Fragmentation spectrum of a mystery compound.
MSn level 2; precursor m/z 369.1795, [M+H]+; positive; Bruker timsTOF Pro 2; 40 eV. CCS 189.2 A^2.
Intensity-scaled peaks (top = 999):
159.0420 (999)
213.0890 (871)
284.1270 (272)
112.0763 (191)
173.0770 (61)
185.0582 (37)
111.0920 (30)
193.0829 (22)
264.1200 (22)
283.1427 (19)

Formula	C19H23F3N2O2
Groups	amide, benzene ring, trifluoromethyl
Smiles	O=C(NCCNC(=O)C1(c2cccc(C(F)(F)F)c2)CCCC1)C1CC1
